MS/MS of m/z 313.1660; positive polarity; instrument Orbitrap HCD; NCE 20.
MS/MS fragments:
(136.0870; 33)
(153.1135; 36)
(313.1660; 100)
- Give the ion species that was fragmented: [M+H]+
- Elemental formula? C17H20N4O2
- Exercise: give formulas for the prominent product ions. 153.1135 C7H13N4+, 136.0870 C7H10N3+
- Proposed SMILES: O=C(NCCc1nnc2n1CCC2)C1CCOc2ccccc21
